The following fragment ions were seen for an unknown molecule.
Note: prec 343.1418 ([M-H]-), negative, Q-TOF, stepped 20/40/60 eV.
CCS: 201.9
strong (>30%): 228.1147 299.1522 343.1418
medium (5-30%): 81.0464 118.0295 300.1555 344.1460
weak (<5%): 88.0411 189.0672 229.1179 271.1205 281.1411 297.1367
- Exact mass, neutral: 344.1485
- Can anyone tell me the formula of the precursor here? C17H19N4O4-
- Assign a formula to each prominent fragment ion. 299.1522 C16H19N4O2-; 228.1147 C13H14N3O-; 189.0672 C10H9N2O2-; 118.0295 C7H4NO-; 81.0464 C4H5N2-
- State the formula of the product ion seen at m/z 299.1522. C16H19N4O2-
- What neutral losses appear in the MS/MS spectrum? CO2 (carbon dioxide) to 299.1522
- Proposed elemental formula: C17H20N4O4
- In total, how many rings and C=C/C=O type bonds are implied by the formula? 10
- Functional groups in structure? carboxylic acid, amide, benzene ring, pyrazole
- Annotated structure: CCn1nc(C)cc1C(=O)Nc1ccc(C(=O)NC(C)C(=O)O)cc1
